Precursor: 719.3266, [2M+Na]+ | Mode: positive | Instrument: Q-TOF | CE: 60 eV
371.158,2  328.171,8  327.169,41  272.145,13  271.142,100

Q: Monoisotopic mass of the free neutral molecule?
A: 348.1685
Q: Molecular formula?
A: C18H24N2O5
Q: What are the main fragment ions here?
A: 327.169 C17H24N2NaO3+, 271.142 C14H20N2NaO2+
Q: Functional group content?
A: carboxylic acid, amide, methoxy, benzene ring
Q: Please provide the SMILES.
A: COc1ccc(NC(=O)C(C)C(=O)O)cc1NC(=O)C1CCCCC1
